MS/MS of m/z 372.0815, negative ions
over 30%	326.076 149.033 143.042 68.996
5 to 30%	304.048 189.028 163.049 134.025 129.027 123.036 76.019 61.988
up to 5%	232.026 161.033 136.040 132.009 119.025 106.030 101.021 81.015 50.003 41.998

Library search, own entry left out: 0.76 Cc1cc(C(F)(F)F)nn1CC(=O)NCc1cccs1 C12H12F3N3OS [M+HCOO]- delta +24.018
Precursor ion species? [M+HCOO]-
Possible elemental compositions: C14H12F3N3O3 (+0.7 ppm), C10H22N3O3PS2 (-2.2 ppm), C10H14N7O4P (-3.6 ppm), C11H14ClN7O3 (-4.2 ppm); 37 CHNOPSFCl formulas within 5 ppm
Give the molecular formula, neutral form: C14H12F3N3O3
Ring/double-bond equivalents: 9
What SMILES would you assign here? c1(C)cc(C(F)(F)F)nn1CC(=O)Nc1ccc2c(c1)OCO2
Instrument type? Orbitrap ID-X, MSn scans merged into one pseudo-MS2
Which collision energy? merged NCE 15/20/40/60
